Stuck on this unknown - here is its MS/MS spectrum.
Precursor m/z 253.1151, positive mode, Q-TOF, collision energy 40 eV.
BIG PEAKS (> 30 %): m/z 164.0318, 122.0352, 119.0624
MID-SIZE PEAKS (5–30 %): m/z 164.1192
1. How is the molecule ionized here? [M+H]+
2. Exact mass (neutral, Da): 252.1074
3. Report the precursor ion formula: C13H15F2N2O+
4. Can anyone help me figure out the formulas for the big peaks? 164.0318 C9H4F2N+
5. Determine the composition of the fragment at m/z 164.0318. C9H4F2N+
6. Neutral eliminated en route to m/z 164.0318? C4H11NO
7. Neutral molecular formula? C13H14F2N2O
8. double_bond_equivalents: 7
9. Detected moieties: amide; secondary amine; benzene ring; pyrrolidine; aryl fluoride
10. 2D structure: O=C(C1CCNC1)N1CCc2c(F)cc(F)cc21
